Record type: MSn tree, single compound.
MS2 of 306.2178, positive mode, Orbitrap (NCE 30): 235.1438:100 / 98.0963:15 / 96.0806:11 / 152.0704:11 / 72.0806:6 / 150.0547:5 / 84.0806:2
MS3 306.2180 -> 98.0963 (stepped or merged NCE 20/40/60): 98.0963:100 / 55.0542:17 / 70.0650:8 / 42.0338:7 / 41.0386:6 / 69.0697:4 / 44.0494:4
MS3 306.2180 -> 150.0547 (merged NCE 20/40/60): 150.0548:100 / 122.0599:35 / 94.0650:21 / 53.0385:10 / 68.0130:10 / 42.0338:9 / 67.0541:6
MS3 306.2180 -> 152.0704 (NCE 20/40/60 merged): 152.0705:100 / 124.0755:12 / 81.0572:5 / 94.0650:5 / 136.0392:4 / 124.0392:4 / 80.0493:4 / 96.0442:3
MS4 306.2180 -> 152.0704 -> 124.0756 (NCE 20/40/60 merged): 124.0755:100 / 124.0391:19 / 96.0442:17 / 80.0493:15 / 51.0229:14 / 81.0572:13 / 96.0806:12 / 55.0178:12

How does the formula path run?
C17H28N3O2+ -(C11H16N2O2)-> C6H12N+
C17H28N3O2+ -(C9H20N2)-> C8H8NO2+
C17H28N3O2+ -(C9H18N2)-> C8H10NO2+ -(CO)-> C7H10NO+
- How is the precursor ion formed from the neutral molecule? [M+H]+
- Proposed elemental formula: C17H27N3O2
- Record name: 3-hydroxy-1-methyl-6-(piperidin-1-ylmethyl)-2-(pyrrolidin-1-ylmethyl)pyridin-4(1H)-one
- Can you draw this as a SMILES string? O=c1cc(CN2CCCCC2)n(C)c(CN2CCCC2)c1O
